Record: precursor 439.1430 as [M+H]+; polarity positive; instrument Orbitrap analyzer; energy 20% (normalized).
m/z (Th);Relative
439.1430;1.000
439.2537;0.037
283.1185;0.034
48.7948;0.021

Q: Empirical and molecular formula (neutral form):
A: C22H22N4O4S
Q: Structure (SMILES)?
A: COc1ccc(S(=O)(=O)c2c(N)n(CC3CCCO3)c3nc4ccccc4nc23)cc1
